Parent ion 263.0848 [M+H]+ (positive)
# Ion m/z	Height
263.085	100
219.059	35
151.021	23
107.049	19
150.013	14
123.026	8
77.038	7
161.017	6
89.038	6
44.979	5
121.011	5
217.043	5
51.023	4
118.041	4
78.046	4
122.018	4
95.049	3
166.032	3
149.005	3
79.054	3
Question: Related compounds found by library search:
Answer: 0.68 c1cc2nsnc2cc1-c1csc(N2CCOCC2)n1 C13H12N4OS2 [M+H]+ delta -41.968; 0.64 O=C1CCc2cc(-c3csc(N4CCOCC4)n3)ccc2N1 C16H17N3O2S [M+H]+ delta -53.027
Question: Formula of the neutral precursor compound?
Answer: C13H14N2O2S
Question: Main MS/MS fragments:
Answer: 219.059 C11H11N2OS+; 217.043 C11H9N2OS+; 161.017 C8H5N2S+; 95.049 C6H7O+; 78.046 C6H6+; 77.038 C6H5+; 51.023 C4H3+
Question: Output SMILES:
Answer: Oc1ccc(-c2csc(N3CCOCC3)n2)cc1
Question: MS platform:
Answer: Orbitrap ID-X, MSn scans merged into one pseudo-MS2
Question: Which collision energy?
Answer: NCE 20/40/60 merged
